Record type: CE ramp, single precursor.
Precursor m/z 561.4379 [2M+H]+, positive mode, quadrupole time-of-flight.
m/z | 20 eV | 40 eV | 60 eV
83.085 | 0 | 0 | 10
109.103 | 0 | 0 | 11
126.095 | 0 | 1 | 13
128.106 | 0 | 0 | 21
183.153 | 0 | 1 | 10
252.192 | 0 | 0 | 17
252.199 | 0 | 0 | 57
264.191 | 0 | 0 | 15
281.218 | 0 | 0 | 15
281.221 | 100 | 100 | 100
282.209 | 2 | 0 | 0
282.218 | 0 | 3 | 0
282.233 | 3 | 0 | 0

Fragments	281.221 C16H29N2O2+; 252.199 C15H26NO2+; 183.153 C10H19N2O+; 109.103 C8H13+
Formula	C16H28N2O2
Smiles	O=C(NCCC1CCCCC1)C1NCC12CCOCC2
